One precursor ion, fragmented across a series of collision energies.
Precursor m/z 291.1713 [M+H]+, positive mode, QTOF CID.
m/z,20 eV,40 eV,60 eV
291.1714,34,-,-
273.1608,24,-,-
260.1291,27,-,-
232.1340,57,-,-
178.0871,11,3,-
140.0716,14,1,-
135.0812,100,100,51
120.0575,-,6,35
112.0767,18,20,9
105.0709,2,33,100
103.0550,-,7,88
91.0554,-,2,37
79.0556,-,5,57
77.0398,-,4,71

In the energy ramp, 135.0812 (C9H11O+) starts as the base peak and 105.0709 (C8H9+) ends as it.
Q: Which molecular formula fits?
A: C16H22N2O3
Q: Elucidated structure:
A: CNC(=O)C1(C(=O)NCCc2ccc(OC)cc2)CCC1
